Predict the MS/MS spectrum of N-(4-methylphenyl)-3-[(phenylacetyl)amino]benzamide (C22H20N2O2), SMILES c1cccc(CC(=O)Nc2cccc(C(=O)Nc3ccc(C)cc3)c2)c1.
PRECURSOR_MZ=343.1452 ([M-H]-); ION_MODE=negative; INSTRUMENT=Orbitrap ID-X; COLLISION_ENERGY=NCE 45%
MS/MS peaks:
**over 30%** 225.102 251.081
**5 to 30%** 91.055 107.061 117.034 133.040 134.060 159.019
